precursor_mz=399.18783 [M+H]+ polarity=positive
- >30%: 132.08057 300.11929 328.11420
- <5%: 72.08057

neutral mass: 398.1806
formula: C23H24F2N2O2
fragments: 328.11420 C19H16F2NO2+; 300.11929 C18H16F2NO+; 132.08057 C9H10N+
smiles: O=C(C1Cc2ccccc2CN1C(=O)Cc1ccc(C(F)F)cc1)N1CCCC1
instrument: Orbitrap ID-X
collision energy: 20% (normalized)
